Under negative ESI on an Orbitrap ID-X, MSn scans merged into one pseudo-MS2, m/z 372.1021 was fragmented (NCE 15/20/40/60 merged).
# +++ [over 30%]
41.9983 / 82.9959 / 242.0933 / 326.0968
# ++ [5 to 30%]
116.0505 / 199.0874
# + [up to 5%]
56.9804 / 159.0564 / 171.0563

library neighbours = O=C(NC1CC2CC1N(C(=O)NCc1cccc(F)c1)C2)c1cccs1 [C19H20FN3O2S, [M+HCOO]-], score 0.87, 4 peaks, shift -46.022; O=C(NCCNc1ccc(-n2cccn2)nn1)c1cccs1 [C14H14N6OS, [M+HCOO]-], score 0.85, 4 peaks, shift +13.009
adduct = [M+HCOO]-
formula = C17H17N3O2S
fragments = 326.0968 C17H16N3O2S-; 242.0933 C13H12N3O2-; 199.0874 C12H11N2O-; 116.0505 C8H6N-; 82.9959 C4H3S-; 41.9983 CNO-
neutral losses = CH2O2 (formic acid from the adduct) to 326.0968
diagnostic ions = 41.9983 = cyanate
class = Organoheterocyclic compounds > Indoles and derivatives > Indolecarboxylic acids and derivatives
smiles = O=C(NCCCNC(=O)c1cc2ccccc2[nH]1)c1cccs1
name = N-{3-[(thiophen-2-ylcarbonyl)amino]propyl}-1H-indole-2-carboxamide
